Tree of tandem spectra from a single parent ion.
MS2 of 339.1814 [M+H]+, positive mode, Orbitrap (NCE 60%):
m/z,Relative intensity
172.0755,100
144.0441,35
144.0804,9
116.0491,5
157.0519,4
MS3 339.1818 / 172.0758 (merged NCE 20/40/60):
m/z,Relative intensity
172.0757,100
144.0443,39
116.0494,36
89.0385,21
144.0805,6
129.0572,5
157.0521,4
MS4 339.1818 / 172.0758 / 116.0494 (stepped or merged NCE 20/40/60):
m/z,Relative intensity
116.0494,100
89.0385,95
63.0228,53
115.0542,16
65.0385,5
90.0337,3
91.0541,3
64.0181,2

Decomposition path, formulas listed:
C19H23N4O2+, minus C8H13N3O gives C11H10NO+, minus C3H4O gives C8H6N+
- Composition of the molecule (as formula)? C19H22N4O2
- Write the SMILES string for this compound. CCn1cc(C(=O)N2CCCC(c3nc(C)no3)C2)c2ccccc21
